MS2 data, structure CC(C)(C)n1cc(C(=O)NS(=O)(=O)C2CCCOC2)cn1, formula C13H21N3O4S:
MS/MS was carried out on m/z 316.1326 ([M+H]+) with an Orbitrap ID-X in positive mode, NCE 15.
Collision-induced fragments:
mz | Height
95.024 | 1000
151.086 | 509
260.071 | 397
316.134 | 107
57.070 | 49
